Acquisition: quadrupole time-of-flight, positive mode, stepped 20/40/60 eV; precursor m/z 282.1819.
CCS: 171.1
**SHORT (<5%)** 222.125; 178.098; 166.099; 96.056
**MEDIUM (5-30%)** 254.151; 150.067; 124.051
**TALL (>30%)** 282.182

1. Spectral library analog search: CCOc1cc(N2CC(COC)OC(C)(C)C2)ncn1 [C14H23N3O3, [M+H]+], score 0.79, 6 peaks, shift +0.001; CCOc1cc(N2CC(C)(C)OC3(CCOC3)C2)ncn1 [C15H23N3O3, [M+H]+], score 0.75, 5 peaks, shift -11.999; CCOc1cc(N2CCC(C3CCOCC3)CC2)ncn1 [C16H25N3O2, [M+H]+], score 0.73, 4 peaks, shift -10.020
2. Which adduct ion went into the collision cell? [M+H]+
3. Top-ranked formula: C14H23N3O3
4. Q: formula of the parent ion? C14H24N3O3+
5. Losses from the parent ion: C2H4 (ethylene) to 254.151
6. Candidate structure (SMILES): CCOc1cncc(N2CC(COC)OC(C)(C)C2)n1
